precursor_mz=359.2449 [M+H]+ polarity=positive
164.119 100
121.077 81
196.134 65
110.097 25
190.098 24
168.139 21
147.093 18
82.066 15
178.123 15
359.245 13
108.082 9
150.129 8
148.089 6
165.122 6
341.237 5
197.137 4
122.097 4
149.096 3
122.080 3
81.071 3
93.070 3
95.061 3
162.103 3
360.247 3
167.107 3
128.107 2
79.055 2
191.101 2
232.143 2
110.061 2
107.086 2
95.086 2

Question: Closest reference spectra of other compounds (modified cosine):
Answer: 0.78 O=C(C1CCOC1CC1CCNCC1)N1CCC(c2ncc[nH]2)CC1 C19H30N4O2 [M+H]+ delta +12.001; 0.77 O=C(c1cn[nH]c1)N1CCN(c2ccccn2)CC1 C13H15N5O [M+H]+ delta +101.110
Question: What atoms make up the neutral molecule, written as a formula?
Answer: C20H30N4O2
Question: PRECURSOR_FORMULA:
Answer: C20H31N4O2+
Question: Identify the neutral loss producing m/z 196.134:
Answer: C9H13N3
Question: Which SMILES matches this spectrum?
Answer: C1CNCCC1CC1OCCC1C(=O)N1CCN(c2ccccn2)CC1
Question: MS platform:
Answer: Bruker timsTOF Pro 2
Question: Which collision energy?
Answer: 40 eV
Question: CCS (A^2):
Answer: 187.3
